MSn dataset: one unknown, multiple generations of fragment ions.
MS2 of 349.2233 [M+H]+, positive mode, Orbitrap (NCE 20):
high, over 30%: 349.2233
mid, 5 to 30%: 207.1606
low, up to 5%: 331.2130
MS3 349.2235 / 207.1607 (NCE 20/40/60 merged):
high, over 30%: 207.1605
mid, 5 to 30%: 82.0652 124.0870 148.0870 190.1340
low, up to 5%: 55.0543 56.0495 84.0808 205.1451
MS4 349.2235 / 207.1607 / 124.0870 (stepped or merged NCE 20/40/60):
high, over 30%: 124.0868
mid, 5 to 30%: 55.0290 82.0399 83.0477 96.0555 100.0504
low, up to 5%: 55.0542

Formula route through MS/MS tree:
C18H29N4O3+, minus C7H10O3 gives C11H19N4+, minus C5H9N gives C6H10N3+
{"formula": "C18H28N4O3", "smiles": "O=C(C(O)C1CCOCC1)N1CCC(c2nnc3n2CCCC3)CC1"}
